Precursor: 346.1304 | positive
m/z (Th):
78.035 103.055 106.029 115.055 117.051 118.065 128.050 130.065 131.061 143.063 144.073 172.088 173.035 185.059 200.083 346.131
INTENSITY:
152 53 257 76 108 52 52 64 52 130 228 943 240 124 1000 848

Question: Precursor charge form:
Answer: [M+H]+
Question: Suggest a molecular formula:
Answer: C19H15N5O2
Question: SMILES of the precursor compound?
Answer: CN(C(=O)c1cc(-c2cccnc2)on1)c1cc(-c2ccccc2)[nH]n1
Question: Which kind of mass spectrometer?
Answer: Bruker timsTOF Pro 2
Question: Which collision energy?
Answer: 20/40/60 eV combined
Question: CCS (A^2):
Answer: 188.2
